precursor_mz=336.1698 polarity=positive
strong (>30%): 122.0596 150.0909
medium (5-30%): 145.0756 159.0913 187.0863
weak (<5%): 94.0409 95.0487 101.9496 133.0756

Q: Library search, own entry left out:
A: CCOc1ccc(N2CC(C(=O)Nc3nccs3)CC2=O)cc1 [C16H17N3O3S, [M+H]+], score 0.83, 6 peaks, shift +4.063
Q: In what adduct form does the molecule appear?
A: [M+H]+
Q: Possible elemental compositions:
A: C15H22ClN7 (0.0 ppm), C17H25ClF3N (-0.7 ppm), C20H21N3O2 (-2.5 ppm), C12H23ClFN7O (-3.4 ppm); 18 CHNOPSFCl formulas within 5 ppm
Q: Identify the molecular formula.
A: C20H21N3O2
Q: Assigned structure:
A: CCOc1ccc(N2CC(c3nc4ccc(C)cc4[nH]3)CC2=O)cc1
Q: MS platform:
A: Orbitrap ID-X
Q: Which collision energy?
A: NCE 60
